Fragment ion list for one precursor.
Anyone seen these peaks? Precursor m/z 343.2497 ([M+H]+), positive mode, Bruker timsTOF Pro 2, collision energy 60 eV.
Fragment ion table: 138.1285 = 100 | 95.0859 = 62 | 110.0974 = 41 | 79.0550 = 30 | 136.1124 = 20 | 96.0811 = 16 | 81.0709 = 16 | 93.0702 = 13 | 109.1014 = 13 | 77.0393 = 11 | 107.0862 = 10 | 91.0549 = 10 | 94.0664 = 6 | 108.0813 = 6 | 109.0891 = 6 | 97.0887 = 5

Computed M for [M+H]+: 343.2497 - 1.0073 = 342.2424
15 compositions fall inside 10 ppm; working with C20H30N4O (+1.3 ppm; RDBE 8).
What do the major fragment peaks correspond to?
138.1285 C9H16N+, loss of C11H15N3O
136.1124 C9H14N+, loss of C11H17N3O
110.0974 C7H12N+, loss of C13H19N3O
96.0811 C6H10N+, loss of C14H21N3O
95.0859 C7H11+, loss of C13H20N4O
81.0709 C6H9+, loss of C14H22N4O
79.0550 C6H7+, loss of C14H24N4O
Here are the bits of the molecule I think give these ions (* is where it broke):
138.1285 *C1CCN(C)C2CCCC12
136.1124 *C1CCN(C)C2CCCC12
110.0974 *CN(C)C1CCCC1*
96.0811 *C1CCCC1N(*)C
Our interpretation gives 2-[7-({1-methyl-octahydro-1H-cyclopenta[b]pyridin-4-yl}amino)-1,2,3,4-tetrahydroisoquinolin-2-yl]acetamide (C20H30N4O): N1(C)CCC(Nc2ccc3c(c2)CN(CC(N)=O)CC3)C2CCCC21
